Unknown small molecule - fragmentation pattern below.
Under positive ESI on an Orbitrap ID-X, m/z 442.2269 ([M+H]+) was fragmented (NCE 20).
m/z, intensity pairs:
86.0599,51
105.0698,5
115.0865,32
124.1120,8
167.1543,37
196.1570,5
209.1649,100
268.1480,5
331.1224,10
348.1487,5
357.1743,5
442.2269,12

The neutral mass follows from [M+H]+ as 442.2269 - 1.0073 = 441.2196 Da.
Elemental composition C23H31N5O2S (-0.5 ppm, RDBE 11), picked from 54 formulas within 5 ppm.
Assign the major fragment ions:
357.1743 C19H25N4OS+, loss of C4H7NO
331.1224 C16H19N4O2S+, loss of C7H13N
209.1649 C12H21N2O+, loss of C11H11N3OS
167.1543 C10H19N2+, loss of C13H13N3O2S
124.1120 C8H14N+, loss of C15H18N4O2S
115.0865 C5H11N2O+, loss of C18H21N3OS
86.0599 C4H8NO+, loss of C19H24N4OS
Likely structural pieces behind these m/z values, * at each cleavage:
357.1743 *N(Cc1nnc(C(=O)NCc2ccc(C)cc2)s1)CC1(*)CCCCC1
209.1649 *CN1CCN(C(C)=O)C2(CCCCC2)C1
167.1543 *CN1CCN(*)C2(CCCCC2)C1
86.0599 *CCN(*)C(C)=O
Match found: C23H31N5O2S / CC(=O)N1CCN(Cc2nnc(C(=O)NCc3ccc(C)cc3)s2)CC12CCCCC2
